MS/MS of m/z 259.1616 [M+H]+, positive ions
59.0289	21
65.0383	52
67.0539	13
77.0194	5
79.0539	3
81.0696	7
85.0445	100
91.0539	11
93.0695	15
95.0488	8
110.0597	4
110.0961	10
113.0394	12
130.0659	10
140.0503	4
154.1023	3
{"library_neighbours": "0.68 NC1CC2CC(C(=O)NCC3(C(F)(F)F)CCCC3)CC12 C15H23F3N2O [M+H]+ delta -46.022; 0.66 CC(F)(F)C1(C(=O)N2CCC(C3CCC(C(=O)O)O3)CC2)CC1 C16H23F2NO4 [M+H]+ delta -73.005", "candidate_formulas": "C13H20F2N2O (-0.2 ppm), C15H24ClF (-2.8 ppm), C8H18N8O2 (-3.7 ppm), C10H21F3N2O2 (-4.6 ppm); 5 CHNOPSFCl formulas within 5 ppm", "formula": "C13H20F2N2O", "fragments": "85.0445 C5H6F+, 65.0383 C5H5+, 59.0289 C3H4F+", "smiles": "CC(F)(F)C1(C(=O)N2CC3CCCC3(N)C2)CC1", "instrument": "Orbitrap ID-X", "collision_energy": "60% (normalized)"}
